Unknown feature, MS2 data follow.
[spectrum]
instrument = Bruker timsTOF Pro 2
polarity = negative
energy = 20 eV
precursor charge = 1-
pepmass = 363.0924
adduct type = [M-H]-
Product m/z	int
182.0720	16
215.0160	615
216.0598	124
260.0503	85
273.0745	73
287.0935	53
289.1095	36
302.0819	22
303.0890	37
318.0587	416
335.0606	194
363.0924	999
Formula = C19H16N4O2S
Groups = alcohol; thioether; benzene ring; pyrimidine
Name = 6-{[(2-hydroxyethyl)sulfanyl]methyl}-3-phenyl-2H-[1,2,4]triazino[2,3-c]quinazolin-2-one
Smiles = O=c1nc2c3ccccc3nc(CSCCO)n2nc1-c1ccccc1
